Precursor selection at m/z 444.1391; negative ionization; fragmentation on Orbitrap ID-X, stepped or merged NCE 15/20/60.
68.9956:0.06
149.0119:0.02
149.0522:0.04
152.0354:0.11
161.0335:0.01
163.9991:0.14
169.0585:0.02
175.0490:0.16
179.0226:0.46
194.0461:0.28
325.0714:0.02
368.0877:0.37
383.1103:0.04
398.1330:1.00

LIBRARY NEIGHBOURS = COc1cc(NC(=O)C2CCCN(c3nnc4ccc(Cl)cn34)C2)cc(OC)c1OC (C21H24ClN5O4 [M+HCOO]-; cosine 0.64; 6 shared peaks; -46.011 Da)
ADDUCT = [M+HCOO]-
NEUTRAL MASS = 399.1406
CANDIDATE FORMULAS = C19H24F2NO4P (-0.5 ppm), C18H20F3N3O4 (+0.8 ppm), C16H17N9O4 (+1.4 ppm), C15H27ClFN3O4S (+3.5 ppm); 65 CHNOPSFCl formulas within 5 ppm
FORMULA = C18H20F3N3O4
PRECURSOR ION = C19H21F3N3O6-
FRAGMENTS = 398.1330 C18H19F3N3O4-; 194.0461 C9H8NO4-; 175.0490 C7H6F3N2-
NEUTRAL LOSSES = CH2O2 (formic acid from the adduct) to 398.1330
SMILES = c12c(c(C(F)(F)F)nn1CC(=O)Nc1cc(OC)c(OC)c(OC)c1)CCC2
